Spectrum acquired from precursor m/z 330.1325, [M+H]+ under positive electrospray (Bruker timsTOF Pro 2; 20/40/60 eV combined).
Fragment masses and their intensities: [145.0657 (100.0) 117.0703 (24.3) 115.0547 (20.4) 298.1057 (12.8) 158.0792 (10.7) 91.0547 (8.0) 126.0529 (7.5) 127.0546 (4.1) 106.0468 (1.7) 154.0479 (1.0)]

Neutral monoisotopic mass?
329.1239
Interpreted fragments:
298.1057 C15H15F3NO2+; 158.0792 C5H11F3NO+; 117.0703 C9H9+; 115.0547 C9H7+; 91.0547 C7H7+
Calculated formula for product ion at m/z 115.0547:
C9H7+
Loss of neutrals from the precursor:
CH4O (methanol) to 298.1057
Molecular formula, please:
C16H18F3NO3
What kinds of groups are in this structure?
amide, methoxy, benzene ring, furan, trifluoromethyl
Deduced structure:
COCCN(CC(F)(F)F)C(=O)C(C)c1cc2ccccc2o1
